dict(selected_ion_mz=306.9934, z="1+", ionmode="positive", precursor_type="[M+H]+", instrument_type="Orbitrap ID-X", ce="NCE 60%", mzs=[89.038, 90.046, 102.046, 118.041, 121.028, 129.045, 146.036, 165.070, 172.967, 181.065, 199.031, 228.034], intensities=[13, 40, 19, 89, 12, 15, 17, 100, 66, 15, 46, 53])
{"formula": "C15H8Cl2O3", "smiles": "c1ccc(Cl)c(Oc2cc(=O)oc3ccccc23)c1Cl", "name": "4-(2,6-dichlorophenoxy)-2H-chromen-2-one"}
